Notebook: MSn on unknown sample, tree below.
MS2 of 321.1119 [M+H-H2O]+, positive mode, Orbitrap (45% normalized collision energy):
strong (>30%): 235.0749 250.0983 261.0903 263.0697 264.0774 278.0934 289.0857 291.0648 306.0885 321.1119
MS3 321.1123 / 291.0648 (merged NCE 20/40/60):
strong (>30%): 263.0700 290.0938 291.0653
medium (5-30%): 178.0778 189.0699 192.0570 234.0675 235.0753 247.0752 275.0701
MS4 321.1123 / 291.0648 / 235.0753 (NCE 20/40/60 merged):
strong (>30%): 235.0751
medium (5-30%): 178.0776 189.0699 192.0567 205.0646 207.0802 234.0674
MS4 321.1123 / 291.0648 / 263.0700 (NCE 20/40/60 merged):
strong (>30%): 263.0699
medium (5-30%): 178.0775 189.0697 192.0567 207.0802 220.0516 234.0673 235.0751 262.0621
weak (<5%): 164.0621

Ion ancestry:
C20H17O4+, minus C2H6 gives C18H11O4+, minus C2O2 gives C16H11O2+
C20H17O4+, minus C2H6 gives C18H11O4+, minus CO gives C17H11O3+
Q: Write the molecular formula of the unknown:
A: C20H18O5
Q: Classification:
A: Organoheterocyclic compounds > Benzofurans
Q: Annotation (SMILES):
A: COc1ccc2oc(C(O)c3c(C)oc4ccc(OC)cc34)cc2c1
